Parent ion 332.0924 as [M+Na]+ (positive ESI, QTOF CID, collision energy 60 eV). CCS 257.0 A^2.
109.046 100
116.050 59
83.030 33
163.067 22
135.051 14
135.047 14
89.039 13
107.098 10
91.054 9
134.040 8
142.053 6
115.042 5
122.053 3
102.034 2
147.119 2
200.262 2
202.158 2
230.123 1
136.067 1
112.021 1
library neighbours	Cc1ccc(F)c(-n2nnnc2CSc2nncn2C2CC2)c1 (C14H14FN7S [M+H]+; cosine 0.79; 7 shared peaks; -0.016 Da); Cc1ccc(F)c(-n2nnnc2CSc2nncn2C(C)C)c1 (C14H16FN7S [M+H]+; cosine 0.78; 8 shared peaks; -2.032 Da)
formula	C16H12FN5O
fragments	109.046 C7H6F+, 91.054 C7H7+, 89.039 C7H5+
smiles	Cc1ccc(F)c(-n2nnnc2COc2ccccc2C#N)c1
